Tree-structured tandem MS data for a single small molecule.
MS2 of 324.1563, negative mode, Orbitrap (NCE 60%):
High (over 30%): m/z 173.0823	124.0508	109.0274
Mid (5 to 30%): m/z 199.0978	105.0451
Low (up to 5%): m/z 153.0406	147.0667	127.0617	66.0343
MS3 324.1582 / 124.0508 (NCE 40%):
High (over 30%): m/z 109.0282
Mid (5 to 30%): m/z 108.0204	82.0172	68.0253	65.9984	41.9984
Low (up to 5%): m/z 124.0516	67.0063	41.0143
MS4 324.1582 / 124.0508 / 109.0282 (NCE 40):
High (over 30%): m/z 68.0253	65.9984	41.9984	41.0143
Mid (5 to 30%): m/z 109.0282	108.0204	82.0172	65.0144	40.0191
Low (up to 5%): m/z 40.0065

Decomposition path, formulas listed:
C16H18N7O-, minus C11H12N4 gives C5H6N3O-, minus CH3 gives C4H3N3O-
Q: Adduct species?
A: [M-H]-
Q: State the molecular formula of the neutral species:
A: C16H19N7O
Q: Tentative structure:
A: COc1cc(N2CCN(c3ncnc4cc(C)[nH]c34)CC2)ncn1
